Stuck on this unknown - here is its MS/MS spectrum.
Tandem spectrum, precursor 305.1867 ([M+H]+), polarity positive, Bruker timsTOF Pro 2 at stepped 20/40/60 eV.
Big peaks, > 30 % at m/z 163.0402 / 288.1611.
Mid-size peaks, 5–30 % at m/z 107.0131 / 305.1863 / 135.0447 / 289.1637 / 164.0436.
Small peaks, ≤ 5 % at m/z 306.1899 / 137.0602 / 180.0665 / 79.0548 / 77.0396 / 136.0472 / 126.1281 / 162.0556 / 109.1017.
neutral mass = 304.1787
precursor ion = C17H25N2O3+
fragments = 288.1611 C17H22NO3+, 163.0402 C9H7O3+, 135.0447 C8H7O2+, 107.0131 C6H3O2+
neutral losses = H3N (ammonia) to 288.1611
formula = C17H24N2O3
rdbe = 7
groups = amide; primary amine; benzene ring
smiles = NCC(NC(=O)c1ccc2c(c1)OCCO2)C1CCCCC1
name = N-(2-amino-1-cyclohexylethyl)-2,3-dihydro-1,4-benzodioxine-6-carboxamide
